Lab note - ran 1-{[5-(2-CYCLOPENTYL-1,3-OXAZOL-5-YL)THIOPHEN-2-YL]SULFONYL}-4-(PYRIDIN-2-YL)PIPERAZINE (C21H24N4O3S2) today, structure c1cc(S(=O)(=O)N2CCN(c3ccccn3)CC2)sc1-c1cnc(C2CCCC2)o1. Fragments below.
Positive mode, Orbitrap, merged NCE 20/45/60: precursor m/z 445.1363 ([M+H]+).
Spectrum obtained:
56.049 4
95.060 100
96.044 5
107.060 15
108.068 3
119.060 8
120.068 2
121.076 8
131.060 2
133.076 5
135.091 4
162.102 20
178.032 9
190.068 2
218.064 2
219.072 5
226.064 2
234.059 2
445.136 93
